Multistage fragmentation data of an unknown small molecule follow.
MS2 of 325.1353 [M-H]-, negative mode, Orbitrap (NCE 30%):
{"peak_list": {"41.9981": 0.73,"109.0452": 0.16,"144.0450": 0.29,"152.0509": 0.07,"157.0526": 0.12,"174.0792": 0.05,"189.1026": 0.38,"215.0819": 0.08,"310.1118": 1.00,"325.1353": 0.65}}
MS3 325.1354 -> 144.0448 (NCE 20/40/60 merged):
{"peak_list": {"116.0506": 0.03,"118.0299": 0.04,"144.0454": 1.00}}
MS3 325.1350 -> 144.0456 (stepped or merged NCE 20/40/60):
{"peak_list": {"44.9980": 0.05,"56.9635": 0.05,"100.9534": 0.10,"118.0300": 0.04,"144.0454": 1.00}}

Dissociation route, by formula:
C19H18FN2O2- -(C10H12FNO)-> C9H6NO-
C19H18FN2O2- -(C10H12FNO)-> C9H6NO-
formula	C19H19FN2O2
smiles	COc1ccc2[nH]cc(CCNC(=O)Cc3ccc(F)cc3)c2c1
